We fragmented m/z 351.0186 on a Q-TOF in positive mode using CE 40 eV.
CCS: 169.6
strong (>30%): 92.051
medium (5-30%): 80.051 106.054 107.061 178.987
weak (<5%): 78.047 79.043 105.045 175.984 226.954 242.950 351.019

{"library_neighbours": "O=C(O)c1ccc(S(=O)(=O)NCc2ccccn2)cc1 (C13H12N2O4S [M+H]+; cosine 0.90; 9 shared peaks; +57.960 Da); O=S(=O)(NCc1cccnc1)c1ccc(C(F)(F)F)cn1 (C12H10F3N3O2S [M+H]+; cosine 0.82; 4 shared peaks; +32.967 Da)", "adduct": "[M+H]+", "formula": "C13H10ClF3N2O2S", "groups": "sulfonamide; benzene ring; pyridine; trifluoromethyl; aryl chloride", "smiles": "C(NS(=O)(=O)c1ccc(Cl)cc1C(F)(F)F)c1ccccn1"}
